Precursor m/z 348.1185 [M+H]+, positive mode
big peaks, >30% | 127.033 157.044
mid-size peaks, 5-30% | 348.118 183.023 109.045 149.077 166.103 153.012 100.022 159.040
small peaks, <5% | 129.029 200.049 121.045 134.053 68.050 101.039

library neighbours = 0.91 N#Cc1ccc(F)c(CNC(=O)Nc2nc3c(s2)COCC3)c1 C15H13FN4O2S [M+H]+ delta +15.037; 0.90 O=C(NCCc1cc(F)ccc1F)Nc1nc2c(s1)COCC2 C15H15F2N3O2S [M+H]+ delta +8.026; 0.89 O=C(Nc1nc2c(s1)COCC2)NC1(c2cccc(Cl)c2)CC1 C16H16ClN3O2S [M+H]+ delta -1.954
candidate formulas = C12H21F3NO5P (+0.8 ppm), C17H18FN3O2S (+2.4 ppm), C10H15F2N9OS (+6.9 ppm); 77 CHNOPSFCl formulas within 10 ppm
formula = C17H18FN3O2S
fragments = 200.049 C7H10N3O2S+; 183.023 C7H7N2O2S+; 166.103 C10H13FN+; 153.012 C6H5N2OS+; 149.077 C10H10F+; 127.033 C5H7N2S+; 109.045 C7H6F+; 100.022 C4H6NS+
diagnostic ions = 109.045 = fluorobenzyl
smiles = O=C(NCC1(c2cccc(F)c2)CC1)Nc1nc2c(s1)COCC2
name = 3-{[1-(3-fluorophenyl)cyclopropyl]methyl}-1-{4H,6H,7H-pyrano[4,3-d][1,3]thiazol-2-yl}urea
instrument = Bruker timsTOF Pro 2
collision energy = 20/40/60 eV combined
ccs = 178.8
